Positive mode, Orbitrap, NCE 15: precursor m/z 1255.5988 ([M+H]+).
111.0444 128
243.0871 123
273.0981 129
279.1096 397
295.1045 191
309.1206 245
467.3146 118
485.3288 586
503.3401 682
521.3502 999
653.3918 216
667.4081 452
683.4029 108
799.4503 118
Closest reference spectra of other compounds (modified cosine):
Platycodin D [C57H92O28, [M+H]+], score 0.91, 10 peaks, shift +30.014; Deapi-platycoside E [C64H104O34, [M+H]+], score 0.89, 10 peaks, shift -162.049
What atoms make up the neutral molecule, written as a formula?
C58H94O29
Parent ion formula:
C58H95O29+
Which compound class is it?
Prenol lipids
Predicted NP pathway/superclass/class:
Terpenoids; Triterpenoids
In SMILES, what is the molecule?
CC1OC(OC2C(OC(=O)C34CCC(C)(C)CC3C3=CCC5C6(C)CC(O)C(OC7OC(COC8OC(CO)C(O)C(O)C8O)C(O)C(O)C7O)C(CO)(CO)C6CCC5(C)C3(C)CC4O)OCC(O)C2O)C(O)C(O)C1OC1OCC(O)C(O)C1O
Identify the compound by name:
Deapi-platycodin D3
Genus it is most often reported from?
Platycodon
